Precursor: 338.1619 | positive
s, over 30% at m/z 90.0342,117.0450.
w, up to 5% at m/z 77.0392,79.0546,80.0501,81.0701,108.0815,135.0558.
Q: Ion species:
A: [M+H]+
Q: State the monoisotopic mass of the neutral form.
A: 337.1539
Q: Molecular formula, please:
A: C18H19N5O2
Q: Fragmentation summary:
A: 117.0450 C7H5N2+; 90.0342 C6H4N+
Q: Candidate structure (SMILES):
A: Cc1nnc(C23CCCC2CN(C(=O)c2ccc(C#N)c(C)n2)C3)o1
Q: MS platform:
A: Bruker timsTOF Pro 2
Q: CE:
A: 60 eV
Q: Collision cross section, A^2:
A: 178.9
